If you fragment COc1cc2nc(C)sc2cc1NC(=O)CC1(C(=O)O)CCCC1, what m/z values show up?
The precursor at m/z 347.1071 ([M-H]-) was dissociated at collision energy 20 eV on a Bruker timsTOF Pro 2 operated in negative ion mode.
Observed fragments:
above 30% of base peak:
153.0557 [C8H9O3-]	178.0207 [C8H6N2OS-]	193.0440 [C9H9N2OS-]	347.1075 [C17H19N2O4S-]
5-30%:
329.0970 [C17H17N2O3S-]
below 5%:
109.0663 [C7H9O-]	303.1167 [C16H19N2O2S-]
CCS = 185.4
